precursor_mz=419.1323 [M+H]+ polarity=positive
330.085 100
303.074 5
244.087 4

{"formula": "C20H17F3N4O3", "class": "Pyrimidines and pyrimidine derivatives", "name": "GNF-5", "smiles": "c1cc(OC(F)(F)F)ccc1Nc1cc(-c2cccc(C(=O)NCCO)c2)ncn1", "instrument": "Orbitrap ID-X", "collision_energy": "60% (normalized)"}
